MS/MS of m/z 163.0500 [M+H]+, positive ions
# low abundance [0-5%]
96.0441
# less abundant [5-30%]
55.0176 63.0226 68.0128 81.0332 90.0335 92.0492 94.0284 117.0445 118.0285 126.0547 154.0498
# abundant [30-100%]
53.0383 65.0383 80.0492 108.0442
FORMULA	C8H6N2O2
NEUTRAL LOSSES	CH2O2 (formic acid (or H2O + CO)) to 117.0445
GROUPS	carboxylic acid, pyridine, imidazole
SMILES	c1ncc2ccc(C(=O)O)cn12
INSTRUMENT	Orbitrap ID-X
COLLISION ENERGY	NCE 60%
